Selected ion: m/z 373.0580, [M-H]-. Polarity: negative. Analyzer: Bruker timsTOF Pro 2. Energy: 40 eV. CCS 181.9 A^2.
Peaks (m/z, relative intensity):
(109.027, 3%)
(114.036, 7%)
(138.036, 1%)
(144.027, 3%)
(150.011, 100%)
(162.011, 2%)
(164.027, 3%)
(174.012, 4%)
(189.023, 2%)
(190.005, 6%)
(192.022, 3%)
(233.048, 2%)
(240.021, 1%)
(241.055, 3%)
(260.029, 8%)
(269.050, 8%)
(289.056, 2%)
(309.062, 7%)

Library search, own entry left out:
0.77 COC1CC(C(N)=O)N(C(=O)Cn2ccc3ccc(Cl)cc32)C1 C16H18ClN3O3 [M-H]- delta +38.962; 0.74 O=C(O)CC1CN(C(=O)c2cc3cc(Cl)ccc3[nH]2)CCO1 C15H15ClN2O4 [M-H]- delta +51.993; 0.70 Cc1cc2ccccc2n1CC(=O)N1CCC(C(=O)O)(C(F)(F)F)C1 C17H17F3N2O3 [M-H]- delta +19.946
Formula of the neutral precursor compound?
C16H14ClF3N2O3
Fragmentation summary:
309.062 C15H12ClF2N2O-, 192.022 C10H7ClNO-, 190.005 C10H5ClNO-, 174.012 C10H5ClN-, 164.027 C9H7ClN-, 150.011 C8H5ClN-, 144.027 C6H4F2NO-, 109.027 C4H4F3-
Compound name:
1-[2-(6-chloro-1H-indol-1-yl)acetyl]-3-(trifluoromethyl)pyrrolidine-3-carboxylic acid
Propose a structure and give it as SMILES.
O=C(Cn1ccc2ccc(Cl)cc21)N1CCC(C(=O)O)(C(F)(F)F)C1
